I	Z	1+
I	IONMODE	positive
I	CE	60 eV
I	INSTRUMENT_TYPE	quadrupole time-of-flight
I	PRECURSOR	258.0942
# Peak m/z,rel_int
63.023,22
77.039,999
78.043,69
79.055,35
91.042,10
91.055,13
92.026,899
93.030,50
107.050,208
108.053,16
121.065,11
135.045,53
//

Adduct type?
[M+H]+
Give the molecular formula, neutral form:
C12H13F2NO3
Please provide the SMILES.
COc1cccc(C(=O)N2CC(OC(F)F)C2)c1
Identity:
3-(difluoromethoxy)-1-(3-methoxybenzoyl)azetidine
